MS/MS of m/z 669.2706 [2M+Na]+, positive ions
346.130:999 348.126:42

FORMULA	C16H22ClN3O2
PRECURSOR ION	C32H44Cl2N6NaO4+
RDBE	7
INSTRUMENT	Bruker timsTOF Pro 2
COLLISION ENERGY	40 eV
CCS	251.0
